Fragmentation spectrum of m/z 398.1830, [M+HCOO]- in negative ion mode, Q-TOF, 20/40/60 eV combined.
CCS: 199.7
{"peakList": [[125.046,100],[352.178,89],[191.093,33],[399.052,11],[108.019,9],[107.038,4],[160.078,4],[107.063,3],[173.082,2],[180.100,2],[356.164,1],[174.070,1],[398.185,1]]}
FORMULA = C19H23N5O2
FRAGMENTS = 352.178 C19H22N5O2-, 191.093 C9H11N4O-, 125.046 C4H5N4O-, 108.019 C4H2N3O-, 107.038 C4H3N4-
